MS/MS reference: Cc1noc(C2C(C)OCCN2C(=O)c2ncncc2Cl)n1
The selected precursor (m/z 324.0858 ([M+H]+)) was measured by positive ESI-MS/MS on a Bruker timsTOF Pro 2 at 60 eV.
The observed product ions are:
(84.046 94) (C4H6NO+)|(85.980 100)|(98.061 6) (C5H8NO+)|(99.069 78)|(112.991 68) (C4H2ClN2+)|(129.022 23)|(141.022 15)|(168.033 5) (C7H7ClN3+).
